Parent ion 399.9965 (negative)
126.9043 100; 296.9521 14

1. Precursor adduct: [M-H]-
2. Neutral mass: 401.0037
3. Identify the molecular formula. C14H13FIN3O2
4. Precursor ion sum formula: C14H12FIN3O2-
5. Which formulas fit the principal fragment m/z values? 126.9043 I-
6. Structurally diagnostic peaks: 126.9043 = iodide
7. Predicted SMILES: O=c1n(-c2ccc(I)cc2F)c(NC)cc(=O)n1C1CC1
8. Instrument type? Orbitrap ID-X
9. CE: merged NCE 15/20/60
